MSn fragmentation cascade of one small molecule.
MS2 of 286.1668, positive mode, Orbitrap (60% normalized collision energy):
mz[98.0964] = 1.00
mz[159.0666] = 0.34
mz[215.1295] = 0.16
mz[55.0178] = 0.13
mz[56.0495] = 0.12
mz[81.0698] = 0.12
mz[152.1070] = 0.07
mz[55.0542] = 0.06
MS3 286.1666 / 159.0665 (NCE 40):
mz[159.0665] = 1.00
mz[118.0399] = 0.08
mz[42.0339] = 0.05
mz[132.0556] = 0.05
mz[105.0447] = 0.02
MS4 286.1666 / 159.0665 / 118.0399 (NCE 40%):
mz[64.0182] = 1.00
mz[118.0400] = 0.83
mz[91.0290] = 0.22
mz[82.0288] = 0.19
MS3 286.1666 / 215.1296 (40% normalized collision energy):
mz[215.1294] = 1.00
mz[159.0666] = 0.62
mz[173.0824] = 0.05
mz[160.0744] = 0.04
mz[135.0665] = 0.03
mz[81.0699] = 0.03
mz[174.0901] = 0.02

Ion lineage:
C15H20N5O+, minus C7H13NO gives C8H7N4+, minus C2H3N gives C6H4N3+
C15H20N5O+, minus C3H5NO gives C12H15N4+
{"adduct": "[M+H]+", "formula": "C15H19N5O", "smiles": "C=CC(=O)N1CC(Nc2ncnc3[nH]ccc23)CCC1C"}
